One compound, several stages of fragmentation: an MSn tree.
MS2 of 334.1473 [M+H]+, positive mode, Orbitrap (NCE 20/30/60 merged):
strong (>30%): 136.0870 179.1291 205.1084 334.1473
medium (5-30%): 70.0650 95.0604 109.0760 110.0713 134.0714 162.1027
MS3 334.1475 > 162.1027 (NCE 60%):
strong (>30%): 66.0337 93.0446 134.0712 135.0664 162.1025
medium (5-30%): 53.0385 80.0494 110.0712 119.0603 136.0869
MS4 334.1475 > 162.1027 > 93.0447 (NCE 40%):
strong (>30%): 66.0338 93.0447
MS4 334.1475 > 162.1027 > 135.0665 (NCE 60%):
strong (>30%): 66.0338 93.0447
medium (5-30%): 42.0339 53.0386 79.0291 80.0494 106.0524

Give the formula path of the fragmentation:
C16H18F2N5O+ -(C7H6F2N2O)-> C9H12N3+ -(C4H7N)-> C5H5N2+
Formula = C16H17F2N5O
Name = N-(3,5-difluorophenyl)-4-(6-methylpyridazin-3-yl)piperazine-1-carboxamide
Smiles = Cc1ccc(N2CCN(C(=O)Nc3cc(F)cc(F)c3)CC2)nn1
